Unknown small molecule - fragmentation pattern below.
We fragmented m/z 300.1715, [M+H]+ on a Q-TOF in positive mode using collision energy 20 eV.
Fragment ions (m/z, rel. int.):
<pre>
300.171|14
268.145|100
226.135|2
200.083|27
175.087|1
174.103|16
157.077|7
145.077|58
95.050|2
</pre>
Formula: C17H21N3O2. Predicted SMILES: COC1(CC(=O)N2CC(c3nc4ccccc4[nH]3)C2)CCC1.
